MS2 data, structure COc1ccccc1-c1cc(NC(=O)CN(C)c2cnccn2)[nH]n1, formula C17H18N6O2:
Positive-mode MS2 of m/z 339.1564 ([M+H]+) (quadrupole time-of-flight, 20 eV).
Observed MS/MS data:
122.072 (50, C6H8N3+), 150.067 (100, C7H8N3O+), 190.098 (18, C10H12N3O+), 202.099 (3, C11H12N3O+), 339.158 (3, C17H19N6O2+)
